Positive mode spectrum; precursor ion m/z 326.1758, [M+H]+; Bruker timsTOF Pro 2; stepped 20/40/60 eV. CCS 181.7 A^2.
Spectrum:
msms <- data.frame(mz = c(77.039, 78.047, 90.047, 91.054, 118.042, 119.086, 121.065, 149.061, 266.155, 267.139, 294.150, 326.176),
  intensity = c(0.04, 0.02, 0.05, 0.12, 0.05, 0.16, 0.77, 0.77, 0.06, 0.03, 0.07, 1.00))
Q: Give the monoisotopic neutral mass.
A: 325.1678
Q: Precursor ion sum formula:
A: C20H24NO3+
Q: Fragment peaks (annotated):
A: 149.061 C9H9O2+, 121.065 C8H9O+, 119.086 C9H11+
Q: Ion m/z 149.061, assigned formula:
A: C9H9O2+
Q: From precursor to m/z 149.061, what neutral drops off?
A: C11H15NO
Q: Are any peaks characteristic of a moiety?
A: 91.054 = benzyl/tropylium; 77.039 = phenyl
Q: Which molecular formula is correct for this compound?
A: C20H23NO3
Q: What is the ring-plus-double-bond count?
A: 10
Q: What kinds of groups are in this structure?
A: ester; amide; methoxy; benzene ring
Q: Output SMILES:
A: COC(=O)c1ccc(CN(C)C(=O)C(C)(C)c2ccccc2)cc1
